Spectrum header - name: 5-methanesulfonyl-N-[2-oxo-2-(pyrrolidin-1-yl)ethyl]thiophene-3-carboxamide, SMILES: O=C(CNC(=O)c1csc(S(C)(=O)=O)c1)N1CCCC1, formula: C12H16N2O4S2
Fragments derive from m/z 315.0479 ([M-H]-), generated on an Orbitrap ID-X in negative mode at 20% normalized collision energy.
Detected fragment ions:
[63.9620 7] | [78.9854 76] | [80.9800 24] |
[160.9733 16] | [163.9809 7] | [235.0548 100] |
[315.0488 10]
